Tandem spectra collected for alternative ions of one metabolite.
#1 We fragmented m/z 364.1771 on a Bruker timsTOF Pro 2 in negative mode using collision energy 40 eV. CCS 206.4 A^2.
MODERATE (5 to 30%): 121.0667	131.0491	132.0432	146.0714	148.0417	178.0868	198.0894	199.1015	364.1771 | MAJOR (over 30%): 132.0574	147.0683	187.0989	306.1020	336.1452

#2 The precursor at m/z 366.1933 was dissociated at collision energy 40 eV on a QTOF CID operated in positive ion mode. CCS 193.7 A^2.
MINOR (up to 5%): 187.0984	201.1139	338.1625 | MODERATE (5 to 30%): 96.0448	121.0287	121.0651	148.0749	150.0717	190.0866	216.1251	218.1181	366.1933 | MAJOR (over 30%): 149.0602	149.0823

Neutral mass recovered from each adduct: 365.1844 from 364.1771 as [M-H]-; 365.1860 from 366.1933 as [M+H]+.
Question: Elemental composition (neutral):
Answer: C20H23N5O2
Question: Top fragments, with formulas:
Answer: from the [M+H]+ precursor, 218.1181 C13H16NO2+; 149.0823 C7H9N4+; 149.0602 C9H9O2+; 121.0651 C8H9O+; 121.0287 C7H5O2+
Question: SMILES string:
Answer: CCOc1cccc(C(=O)N2CCC(Nc3ccc4nc(C)cn4n3)C2)c1
